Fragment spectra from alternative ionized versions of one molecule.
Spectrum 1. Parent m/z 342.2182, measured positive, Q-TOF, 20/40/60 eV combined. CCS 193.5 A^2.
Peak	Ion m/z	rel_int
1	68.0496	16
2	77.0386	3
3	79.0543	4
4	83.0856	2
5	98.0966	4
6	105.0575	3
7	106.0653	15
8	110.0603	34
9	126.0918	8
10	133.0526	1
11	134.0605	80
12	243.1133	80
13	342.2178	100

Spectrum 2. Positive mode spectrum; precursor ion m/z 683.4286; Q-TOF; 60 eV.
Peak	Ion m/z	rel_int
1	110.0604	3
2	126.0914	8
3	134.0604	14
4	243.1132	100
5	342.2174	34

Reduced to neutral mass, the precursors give 341.2109 from 342.2182 as [M+H]+, 341.2107 from 683.4286 as [2M+H]+.
What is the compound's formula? C20H27N3O2. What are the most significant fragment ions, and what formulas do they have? from the [M+H]+ precursor, 243.1133 C14H15N2O2+; 134.0605 C8H8NO+; 110.0603 C6H8NO+; 106.0653 C7H8N+; 68.0496 C4H6N+. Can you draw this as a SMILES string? Cc1cc(C(=O)N2CCCCC2C)ccc1NCc1c(C)noc1C.
